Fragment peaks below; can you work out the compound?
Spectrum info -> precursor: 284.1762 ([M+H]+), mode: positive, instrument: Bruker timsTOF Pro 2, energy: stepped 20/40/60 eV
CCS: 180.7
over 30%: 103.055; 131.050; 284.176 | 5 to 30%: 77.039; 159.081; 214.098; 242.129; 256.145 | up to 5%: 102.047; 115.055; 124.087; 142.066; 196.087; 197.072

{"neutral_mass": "283.1685", "precursor_ion": "C17H22N3O+", "fragments": "256.145 C15H18N3O+; 159.081 C11H11O+; 131.050 C9H7O+; 103.055 C8H7+; 77.039 C6H5+", "neutral_losses": "C2H4 (ethylene) to 256.145", "diagnostic_ions": "77.039 = phenyl", "formula": "C17H21N3O", "rdbe": "9", "groups": "amide; benzene ring; pyrazole", "smiles": "CCCn1cc(NC(=O)c2ccc(C3CCC3)cc2)cn1"}
